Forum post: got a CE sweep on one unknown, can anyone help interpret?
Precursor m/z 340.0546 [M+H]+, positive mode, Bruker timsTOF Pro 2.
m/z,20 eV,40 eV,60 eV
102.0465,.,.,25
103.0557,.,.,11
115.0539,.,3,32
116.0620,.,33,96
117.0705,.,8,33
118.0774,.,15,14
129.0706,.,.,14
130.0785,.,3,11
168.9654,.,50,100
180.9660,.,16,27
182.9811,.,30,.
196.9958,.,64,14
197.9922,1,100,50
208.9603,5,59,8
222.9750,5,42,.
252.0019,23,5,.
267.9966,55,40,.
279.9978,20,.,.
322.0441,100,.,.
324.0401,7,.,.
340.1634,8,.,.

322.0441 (C15H17BrNO2+) dominates at low energy and 168.9654 (C7H6Br+) at high energy.
Q: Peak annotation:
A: 322.0441 C15H17BrNO2+; 279.9978 C12H11BrNO2+; 267.9966 C11H11BrNO2+; 252.0019 C11H11BrNO+; 222.9750 C10H8BrO+; 208.9603 C9H6BrO+; 197.9922 C8H9BrN+; 196.9958 C9H10Br+
Q: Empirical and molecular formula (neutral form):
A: C15H18BrNO3
Q: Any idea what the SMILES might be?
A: CCC(O)CN1C(=O)CC(C)(c2ccc(Br)cc2)C1=O
Q: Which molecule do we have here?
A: 3-(4-bromophenyl)-1-(2-hydroxybutyl)-3-methylpyrrolidine-2,5-dione
